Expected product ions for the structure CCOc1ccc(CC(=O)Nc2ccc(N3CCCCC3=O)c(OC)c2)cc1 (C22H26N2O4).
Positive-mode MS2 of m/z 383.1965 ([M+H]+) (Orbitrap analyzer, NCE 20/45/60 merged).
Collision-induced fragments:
above 30% of base peak: 383.1961 [C22H27N2O4+] | 5-30%: 107.0488 [C7H7O+]; 121.0645 [C8H9O+]; 135.0801 [C9H11O+]; 138.0784 [C7H10N2O+]; 177.1022 [C10H13N2O+]; 221.1284 [C12H17N2O2+]; 339.1705 [C20H23N2O3+] | below 5%: 145.0757 [C9H9N2+]; 146.0835 [C9H10N2+]; 160.0753 [C10H10NO+]; 162.1148 [C10H14N2+]; 164.0942 [C9H12N2O+]; 193.1331 [C11H17N2O+]; 327.1703 [C19H23N2O3+]
